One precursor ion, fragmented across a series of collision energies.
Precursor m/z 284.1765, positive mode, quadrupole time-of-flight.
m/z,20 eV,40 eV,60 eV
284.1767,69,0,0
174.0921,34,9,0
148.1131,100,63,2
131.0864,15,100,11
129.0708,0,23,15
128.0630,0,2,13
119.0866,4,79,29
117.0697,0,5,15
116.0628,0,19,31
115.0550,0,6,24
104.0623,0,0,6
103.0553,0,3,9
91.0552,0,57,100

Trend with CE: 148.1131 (C10H14N+) dominant early, 91.0552 (C7H7+) dominant late.
adduct	[M+H]+
formula	C17H21N3O
smiles	N#CCC1(CNC(=O)N2CCc3ccccc3CC2)CC1
